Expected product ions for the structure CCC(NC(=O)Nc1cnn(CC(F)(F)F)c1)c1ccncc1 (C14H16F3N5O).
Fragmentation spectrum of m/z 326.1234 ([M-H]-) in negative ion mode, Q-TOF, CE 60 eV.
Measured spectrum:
76.0208|6.5  78.0351|67.4(C5H4N-)  81.0343|100.0  94.0404|20.1(C4H4N3-)  94.0435|10.0  97.0213|75.3
Ion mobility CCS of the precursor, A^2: 178.6
